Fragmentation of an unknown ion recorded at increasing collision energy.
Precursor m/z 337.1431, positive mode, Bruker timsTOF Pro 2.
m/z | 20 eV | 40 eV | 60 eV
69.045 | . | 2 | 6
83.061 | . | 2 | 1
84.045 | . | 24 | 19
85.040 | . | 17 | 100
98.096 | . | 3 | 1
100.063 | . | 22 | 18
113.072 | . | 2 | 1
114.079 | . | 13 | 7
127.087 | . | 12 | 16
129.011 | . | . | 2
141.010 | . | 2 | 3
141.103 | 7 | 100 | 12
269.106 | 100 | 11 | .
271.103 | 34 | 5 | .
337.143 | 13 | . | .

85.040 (C3H5N2O+) becomes the base peak at high energy, while 269.106 (C13H18ClN2O2+) holds that role at low energy.
{"adduct": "[M+H]+", "formula": "C16H21ClN4O2", "smiles": "CC(Cn1ccnc1)NC(=O)NCC(C)Oc1ccccc1Cl"}
